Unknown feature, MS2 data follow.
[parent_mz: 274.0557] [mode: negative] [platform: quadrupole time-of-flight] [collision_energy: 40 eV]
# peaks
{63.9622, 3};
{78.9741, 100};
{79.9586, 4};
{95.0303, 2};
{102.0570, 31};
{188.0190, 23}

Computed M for [M-H]-: 274.0557 + 1.0073 = 275.0630
formula_candidates=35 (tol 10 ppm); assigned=C11H14FNO4S; error=+0.8 ppm; rdbe=5
Reading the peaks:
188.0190 C7H7FNO2S-, loss of C4H6O2
102.0570 C4H8NO2-, loss of C7H5FO2S
79.9586 O3S-, loss of C11H13FNO
78.9741 HNO2S-, loss of C11H12FO2
63.9622 O2S-, loss of C11H13FNO2
Identified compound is 4-[(4-fluorophenyl)methanesulfonamido]butanoic acid; C11H14FNO4S; O=C(O)CCCNS(=O)(=O)Cc1ccc(F)cc1
